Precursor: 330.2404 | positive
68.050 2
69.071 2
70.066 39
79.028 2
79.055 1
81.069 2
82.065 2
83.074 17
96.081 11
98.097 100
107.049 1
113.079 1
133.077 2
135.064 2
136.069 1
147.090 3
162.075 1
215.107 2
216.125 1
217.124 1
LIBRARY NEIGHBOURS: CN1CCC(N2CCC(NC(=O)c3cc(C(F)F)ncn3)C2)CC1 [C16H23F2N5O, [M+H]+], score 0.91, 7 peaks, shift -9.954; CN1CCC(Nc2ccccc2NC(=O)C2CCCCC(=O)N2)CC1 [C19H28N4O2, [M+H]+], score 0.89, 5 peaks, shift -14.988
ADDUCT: [M+H]+
FORMULA: C17H27N7
FRAGMENTS: 98.097 C6H12N+, 96.081 C6H10N+, 83.074 C5H9N+, 70.066 C4H8N+
GROUPS: tertiary amine, piperidine, piperazine
SMILES: Cc1nc2ccc(N3CCN(C4CCN(C)CC4)C(C)C3)nn2n1
NAME: 2-methyl-4-{2-methyl-[1,2,4]triazolo[1,5-b]pyridazin-6-yl}-1-(1-methylpiperidin-4-yl)piperazine
INSTRUMENT: Bruker timsTOF Pro 2
COLLISION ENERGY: 60 eV
CCS: 254.9
